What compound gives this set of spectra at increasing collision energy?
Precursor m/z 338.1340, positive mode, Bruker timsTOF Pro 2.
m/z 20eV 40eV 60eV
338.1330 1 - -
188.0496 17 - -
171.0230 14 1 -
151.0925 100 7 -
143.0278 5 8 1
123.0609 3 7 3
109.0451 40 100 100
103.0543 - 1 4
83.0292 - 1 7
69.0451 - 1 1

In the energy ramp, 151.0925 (C10H12F+) starts as the base peak and 109.0451 (C7H6F+) ends as it.
Question: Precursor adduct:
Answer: [M+H]+
Question: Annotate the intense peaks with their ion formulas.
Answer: 151.0925 C10H12F+; 109.0451 C7H6F+
Question: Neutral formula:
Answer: C16H20FN3O2S
Question: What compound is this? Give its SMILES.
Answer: Cc1noc(CSCC(=O)NC(c2ccc(F)cc2)C(C)C)n1
